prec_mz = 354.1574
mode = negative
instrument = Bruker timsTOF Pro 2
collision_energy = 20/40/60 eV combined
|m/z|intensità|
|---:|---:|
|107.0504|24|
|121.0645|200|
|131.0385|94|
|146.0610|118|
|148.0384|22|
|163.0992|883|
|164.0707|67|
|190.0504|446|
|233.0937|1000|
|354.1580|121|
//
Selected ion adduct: [M-H]-. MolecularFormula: C18H21N5O3. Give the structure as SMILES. O(C)c1cccc(C(=O)NCC(=O)N2CCn3c(nnc3C3CC3)C2)c1. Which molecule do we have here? N-(2-{3-cyclopropyl-5H,6H,7H,8H-[1,2,4]triazolo[4,3-a]pyrazin-7-yl}-2-oxoethyl)-3-methoxybenzamide.
